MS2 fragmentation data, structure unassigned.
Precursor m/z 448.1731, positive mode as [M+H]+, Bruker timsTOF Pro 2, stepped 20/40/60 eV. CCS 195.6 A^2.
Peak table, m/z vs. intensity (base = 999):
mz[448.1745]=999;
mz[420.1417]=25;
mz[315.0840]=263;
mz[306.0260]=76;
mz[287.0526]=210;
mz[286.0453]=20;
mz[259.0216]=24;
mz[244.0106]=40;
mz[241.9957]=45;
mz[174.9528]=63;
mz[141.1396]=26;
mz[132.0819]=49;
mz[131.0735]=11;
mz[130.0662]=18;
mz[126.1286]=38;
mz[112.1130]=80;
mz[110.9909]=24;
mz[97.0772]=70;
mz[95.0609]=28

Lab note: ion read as [M+H]+, so M = 448.1731 - 1.0073 = 447.1658 Da.
10 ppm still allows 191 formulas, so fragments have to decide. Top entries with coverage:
C22H27ClFN5S -0.3 ppm, 89%
C21H29Cl2F2N3O +0.6 ppm, 89%
C18H26FN3O9 +1.2 ppm, 91%
C22H29N3O3S2 +1.8 ppm, 98%
Most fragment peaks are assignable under C22H29N3O3S2, so it is kept (+1.8 ppm, RDBE 10).
What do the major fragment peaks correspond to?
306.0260 C14H12NO3S2+, loss of C8H18N2
244.0106 C9H10NO3S2+, loss of C13H20N2
241.9957 C9H8NO3S2+, loss of C13H22N2
174.9528 C5H3O3S2+, loss of C17H27N3
132.0819 C9H10N+, loss of C13H20N2O3S2
126.1286 C8H16N+, loss of C14H14N2O3S2
112.1130 C7H14N+, loss of C15H16N2O3S2
Fragment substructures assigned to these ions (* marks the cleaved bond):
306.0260 *C(=O)c1sccc1S(=O)(=O)N1CCc2ccccc2C1
244.0106 *C1CCN(C(=O)c2sccc2S(*)(=O)=O)C1
241.9957 *C1CCN(C(=O)c2sccc2S(*)(=O)=O)C1
174.9528 *C(=O)c1sccc1S(*)(=O)=O
These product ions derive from CCN(CC)C1CCN(C(=O)c2sccc2S(=O)(=O)N2CCc3ccccc3C2)C1, molecular formula C22H29N3O3S2.
